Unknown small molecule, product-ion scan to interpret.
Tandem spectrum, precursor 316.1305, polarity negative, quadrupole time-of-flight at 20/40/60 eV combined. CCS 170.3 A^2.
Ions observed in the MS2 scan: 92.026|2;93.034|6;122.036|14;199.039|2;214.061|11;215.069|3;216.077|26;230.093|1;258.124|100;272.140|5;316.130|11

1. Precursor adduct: [M-H]-
2. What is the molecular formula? C16H19N3O4
3. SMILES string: Cc1cc(NC(=O)c2cccc(OCC(=O)O)c2)nn1C(C)C
